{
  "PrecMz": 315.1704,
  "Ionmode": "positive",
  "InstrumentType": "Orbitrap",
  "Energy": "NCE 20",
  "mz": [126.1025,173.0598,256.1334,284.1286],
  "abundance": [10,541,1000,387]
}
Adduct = [M+H]+
Formula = C18H22N2O3
Fragments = 284.1286 C17H18NO3+, 256.1334 C16H18NO2+, 173.0598 C11H9O2+
Neutral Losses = CH5N (methylamine) to 284.1286
Smiles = CCc1ccc2occ(C(=O)N3CCCCC3C(=O)NC)c2c1
